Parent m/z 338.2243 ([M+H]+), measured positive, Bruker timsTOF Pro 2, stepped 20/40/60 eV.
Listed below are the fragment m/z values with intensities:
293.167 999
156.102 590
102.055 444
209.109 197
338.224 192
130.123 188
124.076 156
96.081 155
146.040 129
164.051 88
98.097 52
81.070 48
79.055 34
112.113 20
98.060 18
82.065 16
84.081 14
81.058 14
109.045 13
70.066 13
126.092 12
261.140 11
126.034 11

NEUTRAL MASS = 337.2166
FORMULA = C18H28FN3O2
PRECURSOR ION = C18H29FN3O2+
GROUPS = methoxy; tertiary amine; urea; benzene ring; piperidine; aryl fluoride
SMILES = COCC1CCCN(C(=O)NCC(c2ccc(F)cc2)N(C)C)C1
